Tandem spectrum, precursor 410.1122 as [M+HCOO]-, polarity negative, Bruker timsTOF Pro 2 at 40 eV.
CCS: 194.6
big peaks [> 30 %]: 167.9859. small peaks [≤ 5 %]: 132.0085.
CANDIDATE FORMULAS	C17H20ClN3O4 (-0.6 ppm), C13H21FN3O6P (-3.3 ppm), C17H23Cl2F2NO (+4.2 ppm), C9H25Cl2N7O2S (-7.5 ppm), C17H18F2N3O2P (+9.7 ppm); 107 CHNOPSFCl formulas within 10 ppm
FORMULA	C17H20ClN3O4
SMILES	CN(C(=O)CCn1c(=O)oc2cc(Cl)ccc21)C1(C(N)=O)CCCC1
